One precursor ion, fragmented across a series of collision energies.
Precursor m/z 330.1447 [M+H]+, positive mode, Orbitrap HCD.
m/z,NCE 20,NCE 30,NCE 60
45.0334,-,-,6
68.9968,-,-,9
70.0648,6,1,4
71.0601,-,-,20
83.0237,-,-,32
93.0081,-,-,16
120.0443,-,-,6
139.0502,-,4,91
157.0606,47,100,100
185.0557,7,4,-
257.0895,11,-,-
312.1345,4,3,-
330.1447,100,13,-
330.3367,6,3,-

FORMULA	C17H19N3O4
SMILES	c1(OC)cc(OC)nc(C(=O)N2CC(CC)Oc3ccccc32)n1
